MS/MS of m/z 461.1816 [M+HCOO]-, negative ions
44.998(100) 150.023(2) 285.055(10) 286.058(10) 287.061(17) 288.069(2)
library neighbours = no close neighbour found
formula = C23H28O7
smiles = CCc1ccc(C2OC(CO)C(O)C(O)C2O)cc1Cc1ccc2c(c1)OCCO2
name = Licogliflozin
instrument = Orbitrap ID-X
collision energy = NCE 60%
